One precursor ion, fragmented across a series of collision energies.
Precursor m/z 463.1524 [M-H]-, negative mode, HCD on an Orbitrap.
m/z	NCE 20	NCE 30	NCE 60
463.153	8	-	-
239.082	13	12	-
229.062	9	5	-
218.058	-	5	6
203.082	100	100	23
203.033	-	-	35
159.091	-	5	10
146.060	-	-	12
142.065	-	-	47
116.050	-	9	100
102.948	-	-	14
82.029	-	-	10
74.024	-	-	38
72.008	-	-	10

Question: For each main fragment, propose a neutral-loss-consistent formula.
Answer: 203.033 C11H7O4-; 159.091 C10H11N2-; 142.065 C10H8N-; 116.050 C8H6N-; 82.029 C4H4NO-; 74.024 C2H4NO2-; 72.008 C2H2NO2-
Question: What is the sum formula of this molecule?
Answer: C25H24N2O7
Question: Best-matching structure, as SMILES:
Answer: COc1cc2oc(=O)c(CC(=O)NC(Cc3c[nH]c4ccccc34)C(=O)O)c(C)c2cc1OC
